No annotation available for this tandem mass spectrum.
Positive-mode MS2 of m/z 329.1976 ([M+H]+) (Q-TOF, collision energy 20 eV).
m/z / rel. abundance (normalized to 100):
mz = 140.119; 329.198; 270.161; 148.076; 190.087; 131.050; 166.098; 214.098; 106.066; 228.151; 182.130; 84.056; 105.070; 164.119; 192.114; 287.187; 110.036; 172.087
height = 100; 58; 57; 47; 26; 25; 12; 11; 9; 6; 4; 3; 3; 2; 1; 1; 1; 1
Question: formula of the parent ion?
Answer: C18H25N4O2+
Question: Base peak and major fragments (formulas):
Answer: 270.161 C16H20N3O+, 190.087 C11H12NO2+, 148.076 C9H10NO+, 140.119 C7H14N3+, 131.050 C9H7O+
Question: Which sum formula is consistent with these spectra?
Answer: C18H24N4O2
Question: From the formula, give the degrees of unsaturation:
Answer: 9
Question: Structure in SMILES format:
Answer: CC(=O)NC(CC(=O)Nc1ccnn1CC(C)C)c1ccccc1
